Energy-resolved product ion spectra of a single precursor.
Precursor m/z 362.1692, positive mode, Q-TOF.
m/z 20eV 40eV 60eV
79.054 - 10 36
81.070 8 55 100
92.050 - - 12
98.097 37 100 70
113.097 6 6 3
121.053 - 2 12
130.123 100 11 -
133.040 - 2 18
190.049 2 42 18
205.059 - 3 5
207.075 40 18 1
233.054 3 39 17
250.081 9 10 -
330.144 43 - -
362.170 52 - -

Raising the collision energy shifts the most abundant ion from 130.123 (C7H16NO+) to 81.070 (C6H9+).
- Which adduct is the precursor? [M+H]+
- Main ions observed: 330.144 C15H19F3N3O2+; 233.054 C9H8F3N2O2+; 207.075 C8H10F3N2O+; 190.049 C8H7F3NO+; 133.040 C7H5N2O+; 130.123 C7H16NO+; 98.097 C6H12N+; 92.050 C6H6N+
- What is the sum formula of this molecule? C16H22F3N3O3
- Molecular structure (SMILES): COC1CCCCC1NC(=O)NCc1ccnc(OCC(F)(F)F)c1
